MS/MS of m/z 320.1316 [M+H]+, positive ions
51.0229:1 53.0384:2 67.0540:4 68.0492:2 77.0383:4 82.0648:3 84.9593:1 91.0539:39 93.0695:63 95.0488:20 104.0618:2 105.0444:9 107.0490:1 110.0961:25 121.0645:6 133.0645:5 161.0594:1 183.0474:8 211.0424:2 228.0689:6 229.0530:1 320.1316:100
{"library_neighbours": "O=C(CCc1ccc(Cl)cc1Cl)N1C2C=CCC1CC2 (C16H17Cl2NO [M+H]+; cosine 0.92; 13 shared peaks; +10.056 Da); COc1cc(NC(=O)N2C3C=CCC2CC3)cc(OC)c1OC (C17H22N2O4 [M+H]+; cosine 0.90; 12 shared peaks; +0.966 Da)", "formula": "C17H21NO3S", "diagnostic_ions": "91.0539 = benzyl/tropylium; 77.0383 = phenyl", "groups": "amide; sulfone; benzene ring; pyrrolidine", "smiles": "CS(=O)(=O)c1ccc(CCC(=O)N2C3C=CCC2CC3)cc1", "instrument": "Orbitrap ID-X", "collision_energy": "merged NCE 20/45/60"}
